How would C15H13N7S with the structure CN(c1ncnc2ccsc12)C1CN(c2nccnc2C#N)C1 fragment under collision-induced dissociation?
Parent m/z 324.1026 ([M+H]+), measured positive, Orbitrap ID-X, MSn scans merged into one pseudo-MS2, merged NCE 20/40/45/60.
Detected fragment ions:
mz,intensity
63.0228,104
80.0494,222
90.0338,83
97.0106,78
124.0215,60
134.0059,212
151.0324,999
159.0665,210
166.0434,108
190.0434,65
192.0590,435
324.1023,508
